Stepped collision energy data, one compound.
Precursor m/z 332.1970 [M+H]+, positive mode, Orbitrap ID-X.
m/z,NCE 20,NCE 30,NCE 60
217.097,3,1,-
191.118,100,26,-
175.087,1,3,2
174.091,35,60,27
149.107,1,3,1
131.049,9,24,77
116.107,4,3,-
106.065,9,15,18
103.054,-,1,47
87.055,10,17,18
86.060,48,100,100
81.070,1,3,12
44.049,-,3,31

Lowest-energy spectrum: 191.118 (C11H15N2O+) on top. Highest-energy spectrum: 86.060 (C4H8NO+) on top.
What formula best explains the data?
C18H25N3O3
Tentative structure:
O=C1CC(c2ccccc2)N(C(=O)NC2CCC(O)CC2)CCN1
